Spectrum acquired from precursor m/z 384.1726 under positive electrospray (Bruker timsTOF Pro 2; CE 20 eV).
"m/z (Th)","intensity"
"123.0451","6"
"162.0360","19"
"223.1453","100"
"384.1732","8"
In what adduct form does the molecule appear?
[M+H]+
Which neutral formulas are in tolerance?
C18H23F2N3O4 (-0.9 ppm), C21H22FN3O3 (+2.1 ppm), C19H22ClN7 (+7.3 ppm), C15H27ClFN3O5 (+7.8 ppm); 81 CHNOPSFCl formulas within 10 ppm
Which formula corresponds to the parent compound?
C21H22FN3O3
What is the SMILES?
C(=O)(NC1CCN(C(=O)c2c[nH]c3cc(F)ccc23)CC1)c1cc(C)oc1C
